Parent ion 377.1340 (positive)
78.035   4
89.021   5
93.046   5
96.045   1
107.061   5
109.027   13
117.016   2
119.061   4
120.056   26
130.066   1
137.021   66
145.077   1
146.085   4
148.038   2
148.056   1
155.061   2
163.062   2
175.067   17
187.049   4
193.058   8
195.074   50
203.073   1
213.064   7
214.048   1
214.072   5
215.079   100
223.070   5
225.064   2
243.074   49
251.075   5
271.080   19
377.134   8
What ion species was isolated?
[M+H]+
What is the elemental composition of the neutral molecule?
C17H15F3N6O
Which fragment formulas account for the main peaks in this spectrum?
271.080 C11H10F3N4O+, 215.079 C10H10F3N2+, 213.064 C10H8F3N2+, 193.058 C7H8F3N2O+, 109.027 C4H4F3+
Annotation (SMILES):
Cc1cnc(-c2noc(C3(C(F)(F)F)CCN(c4ccccn4)C3)n2)nc1
Which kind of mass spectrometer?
Bruker timsTOF Pro 2
CE:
40 eV
CCS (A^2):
178.8
